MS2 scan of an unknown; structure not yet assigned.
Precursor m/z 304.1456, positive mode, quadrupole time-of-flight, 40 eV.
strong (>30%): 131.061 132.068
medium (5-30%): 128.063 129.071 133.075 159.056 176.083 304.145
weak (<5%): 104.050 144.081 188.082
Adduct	[M+H]+
Neutral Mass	303.1372
Precursor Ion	C19H18N3O+
Fragments	176.083 C9H10N3O+; 159.056 C9H7N2O+; 131.061 C8H7N2+; 129.071 C10H9+; 128.063 C10H8+
Formula	C19H17N3O
Rdbe	13
Smiles	O=C(Cc1c[nH]c2ncccc12)NC1C2Cc3ccccc3C21
Name	N-{1H,1aH,6H,6aH-cyclopropa[a]inden-1-yl}-2-{1H-pyrrolo[2,3-b]pyridin-3-yl}acetamide
